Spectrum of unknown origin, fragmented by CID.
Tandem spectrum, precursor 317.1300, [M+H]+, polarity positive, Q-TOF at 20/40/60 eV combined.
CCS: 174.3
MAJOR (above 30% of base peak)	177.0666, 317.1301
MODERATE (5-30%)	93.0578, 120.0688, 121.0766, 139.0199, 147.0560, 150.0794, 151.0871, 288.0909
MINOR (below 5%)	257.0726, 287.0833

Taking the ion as [M+H]+, the neutral mass is 317.1300 - 1.0073 = 316.1227 Da.
Mass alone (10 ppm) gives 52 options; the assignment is C17H17FN2O3, error +1.3 ppm, RDBE 10.
Key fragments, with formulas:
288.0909 C15H13FN2O3+, loss of C2H5
151.0871 C8H11N2O+, loss of C9H7FO2
139.0199 C7H4FO2+, loss of C10H14N2O
121.0766 C7H9N2+, loss of C10H9FO3
93.0578 C6H7N+, loss of C11H11FNO3
The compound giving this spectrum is 2-ethoxy-3-fluoro-N-{5H,7H,8H-pyrano[4,3-b]pyridin-3-yl}benzamide, C17H17FN2O3, SMILES CCOc1c(F)cccc1C(=O)Nc1cnc2c(c1)COCC2.
